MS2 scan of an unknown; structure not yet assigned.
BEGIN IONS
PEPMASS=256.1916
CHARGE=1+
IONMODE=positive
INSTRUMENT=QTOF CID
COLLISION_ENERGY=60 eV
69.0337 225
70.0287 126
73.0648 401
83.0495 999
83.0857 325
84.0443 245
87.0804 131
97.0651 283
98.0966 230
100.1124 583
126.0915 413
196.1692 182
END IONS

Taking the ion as [M+H]+, the neutral mass is 256.1916 - 1.0073 = 255.1843 Da.
Formula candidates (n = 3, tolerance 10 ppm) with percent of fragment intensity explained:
C14H25NO3 +3.4 ppm, 100%
C12H22FN5 -6.3 ppm, 32%
C7H22FN7O2 +9.5 ppm, 31%
Scoring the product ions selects C14H25NO3 (mass error +3.4 ppm, RDBE 3).
Identify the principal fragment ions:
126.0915 C7H12NO+, loss of C7H14O2
100.1124 C6H14N+, loss of C8H12O3
98.0966 C6H12N+, loss of C8H14O3
97.0651 C6H9O+, loss of C8H17NO2
84.0443 C4H6NO+, loss of C10H20O2
83.0857 C6H11+, loss of C8H15NO3
83.0495 C5H7O+, loss of C9H19NO2
73.0648 C4H9O+, loss of C10H17NO2
69.0337 C4H5O+, loss of C10H21NO2
Matched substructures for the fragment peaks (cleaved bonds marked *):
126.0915 *C(=O)N1CC(C)C(C)C1
100.1124 *N1CC(C)C(C)C1
98.0966 *N1CC(C)C(C)C1
83.0857 *CC(C)C(C)C*
Formula C14H25NO3 - structure COC(=O)CC(C)(C)CC(=O)N1CC(C)C(C)C1.
